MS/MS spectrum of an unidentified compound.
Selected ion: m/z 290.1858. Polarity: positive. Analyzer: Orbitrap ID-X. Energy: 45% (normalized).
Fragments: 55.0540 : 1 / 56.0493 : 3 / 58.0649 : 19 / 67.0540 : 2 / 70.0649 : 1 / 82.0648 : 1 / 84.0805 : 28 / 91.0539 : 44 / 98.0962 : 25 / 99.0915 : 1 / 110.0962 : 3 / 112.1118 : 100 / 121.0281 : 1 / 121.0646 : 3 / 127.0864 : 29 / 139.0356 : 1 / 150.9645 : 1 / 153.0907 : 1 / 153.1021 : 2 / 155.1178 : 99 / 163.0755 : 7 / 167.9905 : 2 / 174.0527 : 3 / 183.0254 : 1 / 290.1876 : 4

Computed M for [M+H]+: 290.1858 - 1.0073 = 289.1785
Tolerance 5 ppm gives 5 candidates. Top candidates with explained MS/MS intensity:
C11H24ClN7 +1.2 ppm, 50%
C16H23N3O2 -1.7 ppm, 98%
C9H20FN9O +3.6 ppm, 96%
C9H23N9S -4.1 ppm, 62%
Equal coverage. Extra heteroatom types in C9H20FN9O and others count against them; C16H23N3O2 stands (-1.7 ppm, RDBE 7).
Top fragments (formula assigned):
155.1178 C8H15N2O+, loss of C8H9NO
127.0864 C6H11N2O+, loss of C10H13NO
112.1118 C7H14N+, loss of C9H10N2O2
98.0962 C6H12N+, loss of C10H12N2O2
91.0539 C7H7+, loss of C9H17N3O2; benzyl/tropylium
84.0805 C5H10N+, loss of C11H14N2O2
58.0649 C3H8N+, loss of C13H16N2O2
Conclusion: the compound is CCN1CCCC1CNC(=O)C(=O)NCc1ccccc1, formula C16H23N3O2.
